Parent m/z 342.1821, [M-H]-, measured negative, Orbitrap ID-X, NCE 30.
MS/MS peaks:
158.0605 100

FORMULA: C19H25N3O3
SMILES: CCN(CC)C(=O)CCCNC(=O)Cc1cc2ccccc2c(=O)[nH]1
